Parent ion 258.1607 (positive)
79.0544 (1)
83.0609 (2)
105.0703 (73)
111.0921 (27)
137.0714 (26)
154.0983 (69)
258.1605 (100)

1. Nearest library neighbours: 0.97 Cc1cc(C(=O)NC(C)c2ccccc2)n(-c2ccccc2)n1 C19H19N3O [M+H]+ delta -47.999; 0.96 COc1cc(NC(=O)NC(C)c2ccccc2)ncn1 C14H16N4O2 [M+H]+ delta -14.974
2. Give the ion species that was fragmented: [M+H]+
3. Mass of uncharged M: 257.1528
4. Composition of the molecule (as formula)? C15H19N3O
5. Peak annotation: 154.0983 C7H12N3O+, 111.0921 C6H11N2+, 105.0703 C8H9+
6. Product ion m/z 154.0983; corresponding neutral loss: C8H8
7. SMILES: CCc1c(C(=O)NC(C)c2ccccc2)cnn1C
8. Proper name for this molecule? 5-ethyl-1-methyl-N-(1-phenylethyl)-1H-pyrazole-4-carboxamide
9. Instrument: Bruker timsTOF Pro 2
10. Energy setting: 20 eV
11. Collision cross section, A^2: 168.0
